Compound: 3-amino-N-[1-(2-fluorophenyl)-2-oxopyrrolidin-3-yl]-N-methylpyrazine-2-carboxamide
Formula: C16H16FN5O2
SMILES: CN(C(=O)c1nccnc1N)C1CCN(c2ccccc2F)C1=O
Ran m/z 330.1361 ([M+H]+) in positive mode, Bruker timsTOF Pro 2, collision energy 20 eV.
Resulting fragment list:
**30-100%** 179.0930 / 330.1361
**5-30%** 94.0403 / 122.0352 / 124.0561 / 207.0934 / 209.1083
**0-5%** 150.0720
